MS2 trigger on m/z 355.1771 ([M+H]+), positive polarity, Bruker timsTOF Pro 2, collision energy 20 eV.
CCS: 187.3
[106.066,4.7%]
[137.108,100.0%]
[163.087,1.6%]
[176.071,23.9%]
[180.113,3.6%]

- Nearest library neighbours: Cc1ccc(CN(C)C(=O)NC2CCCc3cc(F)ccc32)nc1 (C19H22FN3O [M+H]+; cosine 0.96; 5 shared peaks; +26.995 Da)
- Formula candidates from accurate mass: C19H22N4O3 (+1.8 ppm), C15H30O7S (-4.0 ppm), C11H27ClN8OS (-5.3 ppm), C19H25ClF2N2 (+6.7 ppm); 53 CHNOPSFCl formulas within 10 ppm
- Proposed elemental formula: C19H22N4O3
- Annotate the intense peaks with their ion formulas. 176.071 C10H10NO2+, 137.108 C8H13N2+, 106.066 C7H8N+
- Proposed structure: Cc1ccc(CN(C)C(=O)NC(C)c2ccc3c(c2)NC(=O)CO3)nc1
